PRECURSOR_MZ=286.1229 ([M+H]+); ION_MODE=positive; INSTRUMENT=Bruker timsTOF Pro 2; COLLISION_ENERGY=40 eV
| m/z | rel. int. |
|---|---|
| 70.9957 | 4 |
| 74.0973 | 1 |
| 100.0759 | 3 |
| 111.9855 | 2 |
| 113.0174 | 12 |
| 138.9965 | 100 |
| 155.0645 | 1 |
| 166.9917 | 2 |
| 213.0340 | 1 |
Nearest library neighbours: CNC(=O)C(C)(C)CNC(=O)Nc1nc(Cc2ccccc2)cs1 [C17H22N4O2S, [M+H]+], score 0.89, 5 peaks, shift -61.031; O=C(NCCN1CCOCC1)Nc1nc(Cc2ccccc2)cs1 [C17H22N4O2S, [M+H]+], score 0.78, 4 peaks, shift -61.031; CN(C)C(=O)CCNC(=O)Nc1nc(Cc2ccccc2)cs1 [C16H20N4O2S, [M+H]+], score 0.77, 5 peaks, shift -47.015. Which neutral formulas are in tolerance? C12H17ClFN5 (-0.1 ppm), C12H19N3O3S (+3.2 ppm), C9H17F2N3O5 (+7.0 ppm); 29 CHNOPSFCl formulas within 10 ppm. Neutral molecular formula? C12H19N3O3S. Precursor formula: C12H20N3O3S+. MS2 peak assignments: 138.9965 C5H3N2OS+, 113.0174 C4H5N2S+, 100.0759 C5H10NO+. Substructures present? ester, urea, thiazole. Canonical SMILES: CN(C(=O)Nc1nc(CC(=O)OCC)cs1)C(C)C.
